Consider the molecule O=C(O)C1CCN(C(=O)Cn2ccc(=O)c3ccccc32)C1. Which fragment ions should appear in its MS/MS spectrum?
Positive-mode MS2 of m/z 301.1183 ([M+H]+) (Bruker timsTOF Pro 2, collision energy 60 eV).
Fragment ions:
```
(68.050 4) <C4H6N+>
(77.039 5) <C6H5+>
(82.066 9) <C5H8N+>
(83.050 7) <C5H7O+>
(86.060 5) <C4H8NO+>
(98.061 3) <C5H8NO+>
(103.055 6)
(104.050 4)
(110.061 14) <C6H8NO+>
(128.072 100) <C6H10NO2+>
(130.066 54) <C9H8N+>
(131.050 7)
(132.045 3)
(146.061 5) <C9H8NO+>
(158.061 21) <C10H8NO+>
(159.068 21) <C10H9NO+>
```
